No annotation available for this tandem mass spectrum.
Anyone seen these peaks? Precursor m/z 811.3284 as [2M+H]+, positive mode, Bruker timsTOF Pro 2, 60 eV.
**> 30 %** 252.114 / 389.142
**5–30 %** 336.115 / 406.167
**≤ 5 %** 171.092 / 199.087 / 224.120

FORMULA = C22H20FN5O2
RDBE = 15
SMILES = Cc1ccc(-c2nn(CCC#N)cc2C(=O)Nc2ccc(F)c(C(N)=O)c2)cc1C
NAME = N-(3-carbamoyl-4-fluorophenyl)-1-(2-cyanoethyl)-3-(3,4-dimethylphenyl)-1H-pyrazole-4-carboxamide
